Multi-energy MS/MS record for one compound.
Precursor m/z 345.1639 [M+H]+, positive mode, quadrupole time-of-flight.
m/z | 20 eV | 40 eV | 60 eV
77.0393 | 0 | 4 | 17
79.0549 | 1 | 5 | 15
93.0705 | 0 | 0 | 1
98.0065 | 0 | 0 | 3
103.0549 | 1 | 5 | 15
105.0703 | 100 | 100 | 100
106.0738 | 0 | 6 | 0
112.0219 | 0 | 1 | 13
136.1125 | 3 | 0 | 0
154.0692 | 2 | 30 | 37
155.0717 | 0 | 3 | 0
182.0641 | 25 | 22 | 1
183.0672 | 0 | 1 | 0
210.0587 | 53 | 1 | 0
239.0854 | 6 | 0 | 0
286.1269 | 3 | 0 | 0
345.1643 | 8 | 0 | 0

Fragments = 210.0587 C10H12NO2S+, 182.0641 C9H12NOS+, 154.0692 C8H12NS+, 112.0219 C5H6NS+, 105.0703 C8H9+, 103.0549 C8H7+, 79.0549 C6H7+, 77.0393 C6H5+
Formula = C19H24N2O2S
Smiles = Cc1ccccc1CN(C)C(=O)Cn1c2c(sc1=O)CC(C)CC2
